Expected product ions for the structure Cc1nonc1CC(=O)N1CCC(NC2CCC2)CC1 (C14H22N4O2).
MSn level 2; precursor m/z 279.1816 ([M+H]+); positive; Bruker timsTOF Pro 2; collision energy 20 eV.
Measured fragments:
{84.082 0.088 <C5H10N+>; 101.108 0.027 <C5H13N2+>; 122.061 0.052 <C7H8NO+>; 154.062 0.050 <C6H8N3O2+>; 155.155 0.153 <C9H19N2+>; 168.114 0.032 <C8H14N3O+>; 179.082 0.091 <C9H11N2O2+>; 208.109 0.078 <C10H14N3O2+>; 222.161 0.544; 225.136 0.153 <C10H17N4O2+>; 238.156 0.035; 279.182 1.000 <C14H23N4O2+>}
Collision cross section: 162.3
